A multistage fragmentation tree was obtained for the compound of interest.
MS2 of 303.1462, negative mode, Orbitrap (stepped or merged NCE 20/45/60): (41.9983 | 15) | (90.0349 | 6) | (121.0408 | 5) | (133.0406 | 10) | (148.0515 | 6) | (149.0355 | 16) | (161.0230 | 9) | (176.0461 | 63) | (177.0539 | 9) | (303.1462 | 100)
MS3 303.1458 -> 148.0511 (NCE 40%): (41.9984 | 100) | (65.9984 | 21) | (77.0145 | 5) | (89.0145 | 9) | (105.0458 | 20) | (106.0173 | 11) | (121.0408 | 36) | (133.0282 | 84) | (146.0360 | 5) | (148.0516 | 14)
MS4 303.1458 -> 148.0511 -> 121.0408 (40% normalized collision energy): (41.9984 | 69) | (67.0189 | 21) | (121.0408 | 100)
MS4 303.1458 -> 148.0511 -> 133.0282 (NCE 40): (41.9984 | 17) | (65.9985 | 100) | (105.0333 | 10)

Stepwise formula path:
C15H19N4O3- -(C8H13NO2)-> C7H6N3O- -(CHN)-> C6H5N2O-
C15H19N4O3- -(C8H13NO2)-> C7H6N3O- -(CH3)-> C6H3N3O-
Q: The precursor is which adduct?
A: [M-H]-
Q: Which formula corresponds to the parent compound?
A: C15H20N4O3
Q: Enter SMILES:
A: CC1CCN(C(=O)C(=O)N2CCc3c(nc[nH]c3=O)C2)CC1
